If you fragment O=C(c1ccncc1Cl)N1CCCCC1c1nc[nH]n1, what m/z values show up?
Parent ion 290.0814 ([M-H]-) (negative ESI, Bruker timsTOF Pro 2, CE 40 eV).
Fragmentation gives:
107.0495=29.5
118.0411=5.7
132.0574=2.6
134.0718=30.6
177.0786=100.0
